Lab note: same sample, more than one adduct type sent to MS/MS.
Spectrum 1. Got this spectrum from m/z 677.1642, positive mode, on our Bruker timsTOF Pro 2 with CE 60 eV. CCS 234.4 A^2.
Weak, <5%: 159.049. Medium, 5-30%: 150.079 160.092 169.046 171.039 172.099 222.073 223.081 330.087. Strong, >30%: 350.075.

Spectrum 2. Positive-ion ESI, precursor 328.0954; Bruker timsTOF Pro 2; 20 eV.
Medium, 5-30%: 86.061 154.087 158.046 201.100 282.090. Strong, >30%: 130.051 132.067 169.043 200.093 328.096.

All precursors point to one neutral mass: 327.0875 from 677.1642 as [2M+Na]+, 327.0881 from 328.0954 as [M+H]+.
Formula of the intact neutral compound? C15H18ClNO5
For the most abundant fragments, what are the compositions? from the [2M+Na]+ precursor, 350.075 C15H18ClNNaO5+; 222.073 C9H13NNaO4+; 172.099 C8H14NO3+
Putative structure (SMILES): CCC(Oc1ccccc1Cl)C(=O)N1CCOC(C(=O)O)C1
What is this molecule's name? 4-[2-(2-chlorophenoxy)butanoyl]morpholine-2-carboxylic acid
